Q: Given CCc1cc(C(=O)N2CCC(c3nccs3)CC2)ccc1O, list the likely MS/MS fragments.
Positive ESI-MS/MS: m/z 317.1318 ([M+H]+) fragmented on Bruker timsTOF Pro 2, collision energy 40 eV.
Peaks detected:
```text
(77.0394, 55)
(91.0550, 54)
(93.0706, 23)
(103.0548, 74)
(121.0654, 61)
(149.0605, 999)
(152.0532, 36)
(167.0645, 34)
(169.0799, 201)
```
